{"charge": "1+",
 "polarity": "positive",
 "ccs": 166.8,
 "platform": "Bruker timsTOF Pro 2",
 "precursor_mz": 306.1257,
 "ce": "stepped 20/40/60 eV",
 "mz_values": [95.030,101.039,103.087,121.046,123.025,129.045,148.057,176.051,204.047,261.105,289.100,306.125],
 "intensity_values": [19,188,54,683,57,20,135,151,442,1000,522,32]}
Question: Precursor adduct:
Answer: [M+H]+
Question: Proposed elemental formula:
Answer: C15H16FN3O3
Question: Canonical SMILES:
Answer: CCN(CC(N)=O)C(=O)Cc1coc(-c2ccc(F)cc2)n1
